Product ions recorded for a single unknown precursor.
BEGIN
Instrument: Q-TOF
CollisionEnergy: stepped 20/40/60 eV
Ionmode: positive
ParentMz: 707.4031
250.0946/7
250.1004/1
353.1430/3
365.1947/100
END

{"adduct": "[2M+Na]+", "formula": "C19H26N4O2", "groups": "alcohol, urea, benzene ring, piperidine, pyrazole", "smiles": "Cc1cc(C)n(-c2ccccc2CNC(=O)N2CCCC(CO)C2)n1"}
